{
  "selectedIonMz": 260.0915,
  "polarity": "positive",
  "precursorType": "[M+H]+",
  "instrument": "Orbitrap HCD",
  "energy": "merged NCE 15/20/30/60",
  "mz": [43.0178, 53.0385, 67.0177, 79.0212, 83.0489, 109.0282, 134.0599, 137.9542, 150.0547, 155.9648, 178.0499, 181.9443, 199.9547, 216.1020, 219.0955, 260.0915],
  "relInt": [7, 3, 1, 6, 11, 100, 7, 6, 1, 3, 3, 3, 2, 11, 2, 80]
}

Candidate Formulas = C12H15F2NOS (-0.1 ppm), C14H13NO4 (-0.9 ppm), C9H14ClN5O2 (+2.4 ppm), C15H14FNS (+4.3 ppm); 11 CHNOPSFCl formulas within 5 ppm
Formula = C14H13NO4
Rdbe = 9
Smiles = Cc1cc(NC(=O)c2ccoc2C)ccc1C(=O)O
Name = 2-methyl-4-(2-methylfuran-3-amido)benzoic acid
